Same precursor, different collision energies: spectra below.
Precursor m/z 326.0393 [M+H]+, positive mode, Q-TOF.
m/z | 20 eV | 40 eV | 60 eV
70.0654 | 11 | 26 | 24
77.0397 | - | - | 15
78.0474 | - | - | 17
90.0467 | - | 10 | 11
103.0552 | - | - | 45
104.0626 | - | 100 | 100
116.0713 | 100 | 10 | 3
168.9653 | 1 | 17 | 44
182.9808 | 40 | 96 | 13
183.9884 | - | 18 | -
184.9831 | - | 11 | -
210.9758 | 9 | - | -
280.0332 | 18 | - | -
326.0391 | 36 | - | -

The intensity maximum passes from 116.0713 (C5H10NO2+) at low energy to 104.0626 (C8H8+) at high energy.
What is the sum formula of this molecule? C14H16BrNO3. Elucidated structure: O=C(O)C1CCCN1C(=O)CCc1ccccc1Br.
